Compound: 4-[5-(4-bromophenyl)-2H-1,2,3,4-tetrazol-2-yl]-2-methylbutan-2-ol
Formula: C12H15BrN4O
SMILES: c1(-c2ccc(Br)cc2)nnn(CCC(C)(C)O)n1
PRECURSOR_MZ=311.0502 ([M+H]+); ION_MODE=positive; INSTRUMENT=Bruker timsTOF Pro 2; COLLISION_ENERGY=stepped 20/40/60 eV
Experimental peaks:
m/z 224.9776 intensiteit 100 <C7H6BrN4+>, m/z 181.9604 intensiteit 47, m/z 118.0530 intensiteit 28, m/z 311.0505 intensiteit 26 <C12H16BrN4O+>, m/z 91.0422 intensiteit 6, m/z 103.0421 intensiteit 6, m/z 154.9495 intensiteit 5 <C6H4Br+>, m/z 69.0707 intensiteit 3 <C5H9+>.
